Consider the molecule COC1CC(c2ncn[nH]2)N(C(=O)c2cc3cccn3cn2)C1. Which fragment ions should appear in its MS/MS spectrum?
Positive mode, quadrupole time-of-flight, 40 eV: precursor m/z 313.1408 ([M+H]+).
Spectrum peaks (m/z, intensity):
+++ [over 30%]: 117.0453	145.0401
++ [5 to 30%]: 90.0345
